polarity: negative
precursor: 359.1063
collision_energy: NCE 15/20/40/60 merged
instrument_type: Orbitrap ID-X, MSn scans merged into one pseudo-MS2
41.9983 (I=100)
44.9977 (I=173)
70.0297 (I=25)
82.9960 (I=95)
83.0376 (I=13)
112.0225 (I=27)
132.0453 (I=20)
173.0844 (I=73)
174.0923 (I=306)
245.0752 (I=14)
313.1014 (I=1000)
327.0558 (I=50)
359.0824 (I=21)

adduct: [M+HCOO]-
formula: C17H18N2O2S
fragments: 313.1014 C17H17N2O2S-, 174.0923 C11H12NO-, 41.9983 CNO-
neutral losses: CH2O2 (formic acid from the adduct) to 313.1014
diagnostic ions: 41.9983 = cyanate
groups: amide, benzene ring, thiophene
smiles: O=C(Cc1ccc(NC(=O)C2CC2)cc1)NCc1cccs1
